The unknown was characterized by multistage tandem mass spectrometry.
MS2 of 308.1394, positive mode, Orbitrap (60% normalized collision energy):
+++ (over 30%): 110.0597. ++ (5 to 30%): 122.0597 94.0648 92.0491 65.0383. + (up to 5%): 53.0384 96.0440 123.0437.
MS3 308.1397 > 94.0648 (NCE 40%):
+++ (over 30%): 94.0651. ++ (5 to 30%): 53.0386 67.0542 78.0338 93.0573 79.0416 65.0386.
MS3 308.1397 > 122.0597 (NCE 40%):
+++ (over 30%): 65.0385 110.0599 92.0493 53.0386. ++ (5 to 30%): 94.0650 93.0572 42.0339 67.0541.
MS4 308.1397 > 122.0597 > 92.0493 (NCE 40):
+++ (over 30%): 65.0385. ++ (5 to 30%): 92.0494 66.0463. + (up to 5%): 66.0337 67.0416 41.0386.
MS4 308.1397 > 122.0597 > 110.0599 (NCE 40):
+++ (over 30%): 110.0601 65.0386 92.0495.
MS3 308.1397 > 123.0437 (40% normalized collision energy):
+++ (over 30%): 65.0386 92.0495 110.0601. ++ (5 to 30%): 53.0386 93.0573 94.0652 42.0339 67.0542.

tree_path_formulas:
C18H18N3O2+ -(C12H10N2O2)-> C6H8N+
C18H18N3O2+ -(C11H10N2O)-> C7H8NO+ -(CH2O)-> C6H6N+
C18H18N3O2+ -(C11H10N2O)-> C7H8NO+ -(C)-> C6H8NO+
Q: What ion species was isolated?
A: [M+H]+
Q: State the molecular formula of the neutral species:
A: C18H17N3O2
Q: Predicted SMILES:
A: COc1ncccc1CN(C)C(=O)c1nccc2ccccc12
Q: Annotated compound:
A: N-[(2-METHOXYPYRIDIN-3-YL)METHYL]-N-METHYLISOQUINOLINE-1-CARBOXAMIDE
